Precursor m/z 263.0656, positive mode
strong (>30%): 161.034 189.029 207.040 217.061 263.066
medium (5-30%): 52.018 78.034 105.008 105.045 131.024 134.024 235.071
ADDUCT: [M+H]+
CANDIDATE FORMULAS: C9H14ClF3O3 (-0.1 ppm), C5H13ClF2N6S (+1.6 ppm), C12H10N2O5 (-2.5 ppm), C11H13F2O3P (+4.9 ppm); 15 CHNOPSFCl formulas within 5 ppm
FORMULA: C12H10N2O5
FRAGMENTS: 235.071 C11H11N2O4+; 217.061 C11H9N2O3+; 207.040 C9H7N2O4+; 189.029 C9H5N2O3+; 161.034 C8H5N2O2+
NEUTRAL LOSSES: CO (carbon monoxide) to 235.071; CH2O2 (formic acid (or H2O + CO)) to 217.061
CLASS: Benzodiazines
SMILES: CCn1nc(C(=O)O)c(=O)c2cc3c(cc21)OCO3
NAME: cinoxacin
INSTRUMENT: Orbitrap ID-X, MSn scans merged into one pseudo-MS2
COLLISION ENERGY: merged NCE 20/40/45/60
